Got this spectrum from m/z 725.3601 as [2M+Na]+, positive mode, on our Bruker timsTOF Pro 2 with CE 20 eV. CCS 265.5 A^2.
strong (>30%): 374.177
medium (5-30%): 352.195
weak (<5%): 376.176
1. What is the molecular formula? C19H29NO3S
